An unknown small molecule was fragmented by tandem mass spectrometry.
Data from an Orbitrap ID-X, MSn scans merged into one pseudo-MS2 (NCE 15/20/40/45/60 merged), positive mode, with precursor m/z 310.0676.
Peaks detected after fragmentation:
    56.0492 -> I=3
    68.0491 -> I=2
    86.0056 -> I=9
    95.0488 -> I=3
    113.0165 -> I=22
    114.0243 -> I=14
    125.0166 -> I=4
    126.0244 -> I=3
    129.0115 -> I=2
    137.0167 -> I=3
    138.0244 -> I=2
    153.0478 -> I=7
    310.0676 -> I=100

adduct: [M+H]+
formula: C13H15N3O2S2
smiles: c1ccc(S(=O)(=O)NC2CCN(c3nccs3)C2)cc1
